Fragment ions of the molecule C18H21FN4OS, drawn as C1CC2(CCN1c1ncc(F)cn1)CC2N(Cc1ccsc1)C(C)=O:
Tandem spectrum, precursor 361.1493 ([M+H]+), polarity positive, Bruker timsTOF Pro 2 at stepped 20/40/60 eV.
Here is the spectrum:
97.011 100
99.036 2 C4H4FN2+
126.044 53
168.049 12 C8H10NOS+
204.094 15 C11H11FN3+
206.109 18 C11H13FN3+
236.111 11 C13H18NOS+
248.112 3 C14H18NOS+
263.131 8 C13H16FN4O+
319.140 5 C16H20FN4S+
361.150 46 C18H22FN4OS+
